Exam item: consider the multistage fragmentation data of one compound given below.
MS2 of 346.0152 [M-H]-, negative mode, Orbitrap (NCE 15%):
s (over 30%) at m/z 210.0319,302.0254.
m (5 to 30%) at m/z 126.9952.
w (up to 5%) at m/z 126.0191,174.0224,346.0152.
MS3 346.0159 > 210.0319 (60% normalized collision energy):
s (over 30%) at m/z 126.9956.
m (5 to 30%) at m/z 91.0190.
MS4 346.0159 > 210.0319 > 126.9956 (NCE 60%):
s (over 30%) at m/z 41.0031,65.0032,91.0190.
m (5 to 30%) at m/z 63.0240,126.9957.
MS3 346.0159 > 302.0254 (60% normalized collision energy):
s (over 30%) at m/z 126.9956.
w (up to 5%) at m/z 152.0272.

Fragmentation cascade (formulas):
C13H13ClNO6S- -(C3H4O4S)-> C10H9ClNO2- -(C4H5NO)-> C6H4ClO-
C13H13ClNO6S- -(CO2)-> C12H13ClNO4S-
Formula	C13H14ClNO6S
Smiles	O=C(O)C1CS(=O)(=O)CCN1C(=O)COc1ccccc1Cl
